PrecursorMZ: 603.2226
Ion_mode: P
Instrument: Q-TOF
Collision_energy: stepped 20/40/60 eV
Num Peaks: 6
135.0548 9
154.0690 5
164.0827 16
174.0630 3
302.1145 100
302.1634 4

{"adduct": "[2M+H]+", "neutral_mass": "301.1063", "formula": "C15H15N3O4", "smiles": "c1cc(NC)ncc1C(=O)N1CCc2occc2C1C(=O)O"}
